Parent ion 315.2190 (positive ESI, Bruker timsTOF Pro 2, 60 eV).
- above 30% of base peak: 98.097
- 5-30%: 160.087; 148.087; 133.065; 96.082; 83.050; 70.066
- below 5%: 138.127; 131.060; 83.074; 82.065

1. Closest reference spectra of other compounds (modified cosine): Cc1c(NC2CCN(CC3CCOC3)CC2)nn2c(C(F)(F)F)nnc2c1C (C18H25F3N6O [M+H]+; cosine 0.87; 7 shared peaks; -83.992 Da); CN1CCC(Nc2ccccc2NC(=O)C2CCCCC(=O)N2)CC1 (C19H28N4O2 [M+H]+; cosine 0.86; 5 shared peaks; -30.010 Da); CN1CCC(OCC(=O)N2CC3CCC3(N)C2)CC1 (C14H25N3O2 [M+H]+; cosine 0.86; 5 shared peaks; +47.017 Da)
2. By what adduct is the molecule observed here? [M+H]+
3. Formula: C18H26N4O
4. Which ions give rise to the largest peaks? 148.087 C8H10N3+; 98.097 C6H12N+; 96.082 C6H10N+; 83.050 C5H7O+; 70.066 C4H8N+
5. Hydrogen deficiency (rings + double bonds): 8
6. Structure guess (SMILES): c12ccccc1n(C)c(NC1CCN(CC3CCOC3)CC1)n2
7. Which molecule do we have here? 1-methyl-N-{1-[(oxolan-3-yl)methyl]piperidin-4-yl}-1H-1,3-benzodiazol-2-amine
